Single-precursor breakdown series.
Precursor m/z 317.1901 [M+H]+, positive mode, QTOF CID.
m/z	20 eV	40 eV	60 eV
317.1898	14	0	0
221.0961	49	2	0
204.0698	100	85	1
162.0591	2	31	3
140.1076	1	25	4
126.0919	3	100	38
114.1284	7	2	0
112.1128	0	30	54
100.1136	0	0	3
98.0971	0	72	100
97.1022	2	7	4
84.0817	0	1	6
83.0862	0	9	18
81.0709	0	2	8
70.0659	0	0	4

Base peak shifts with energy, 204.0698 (C8H14NO3S+) first, then 98.0971 (C6H12N+) at the top of the ramp.
Which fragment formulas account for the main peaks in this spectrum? 221.0961 C8H17N2O3S+, 204.0698 C8H14NO3S+, 162.0591 C6H12NO2S+, 140.1076 C8H14NO+, 126.0919 C7H12NO+, 112.1128 C7H14N+, 98.0971 C6H12N+, 83.0862 C6H11+. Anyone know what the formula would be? C15H28N2O3S. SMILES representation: CC1CCC(NS(=O)(=O)CC(=O)N2CCCCCC2)CC1.
